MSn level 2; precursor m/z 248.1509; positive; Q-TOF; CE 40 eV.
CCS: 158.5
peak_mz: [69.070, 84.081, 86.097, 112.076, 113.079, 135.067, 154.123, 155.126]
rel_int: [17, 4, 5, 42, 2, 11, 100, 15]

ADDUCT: [M+H]+
NEUTRAL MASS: 247.1433
CANDIDATE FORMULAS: C12H17N5O (+1.3 ppm), C12H25NS2 (+3.2 ppm), C11H22ClN3O (-6.1 ppm); 7 CHNOPSFCl formulas within 10 ppm
FORMULA: C12H17N5O
SMILES: N#Cc1ncn(CCCC(=O)N2CCCCC2)n1
